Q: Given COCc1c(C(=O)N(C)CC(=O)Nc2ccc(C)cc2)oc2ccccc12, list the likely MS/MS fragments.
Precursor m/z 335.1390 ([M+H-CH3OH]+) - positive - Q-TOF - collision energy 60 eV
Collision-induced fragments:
# mass	Abund	Ion
77.039	609	C6H5+
91.055	449	C7H7+
101.039	97	C8H5+
102.047	300	C8H6+
103.055	999	C8H7+
115.055	207	C9H7+
120.082	271	C8H10N+
131.050	604	C9H7O+
146.061	260	C9H8NO+
159.045	567	C10H7O2+
220.076	231
249.079	140
Collision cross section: 182.3
